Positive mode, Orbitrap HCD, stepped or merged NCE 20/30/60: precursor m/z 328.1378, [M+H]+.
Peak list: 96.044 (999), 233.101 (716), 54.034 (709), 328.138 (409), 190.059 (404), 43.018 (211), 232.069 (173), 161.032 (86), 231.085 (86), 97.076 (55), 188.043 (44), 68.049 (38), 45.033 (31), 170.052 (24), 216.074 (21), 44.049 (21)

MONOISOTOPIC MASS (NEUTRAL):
327.1307
What's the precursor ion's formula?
C14H17F3N5O+
Which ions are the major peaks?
233.101 C9H12F3N4+, 96.044 C5H6NO+, 54.034 C3H4N+
Fragment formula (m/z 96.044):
C5H6NO+
The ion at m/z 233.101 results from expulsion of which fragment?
C5H5NO
Which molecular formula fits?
C14H16F3N5O
RDBE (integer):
8
Present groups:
tertiary amine, aniline nitrogen, piperazine, pyrimidine, trifluoromethyl
SMILES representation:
Cc1oncc1CN1CCN(c2nccc(C(F)(F)F)n2)CC1
